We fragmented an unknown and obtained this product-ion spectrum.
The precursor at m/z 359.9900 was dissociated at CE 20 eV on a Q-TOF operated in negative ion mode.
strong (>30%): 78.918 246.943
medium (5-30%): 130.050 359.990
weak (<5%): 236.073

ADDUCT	[M-H]-
FORMULA	C13H16BrNO4S
SMILES	O=C(O)C1COCCN1C(=O)CCCc1ccc(Br)s1
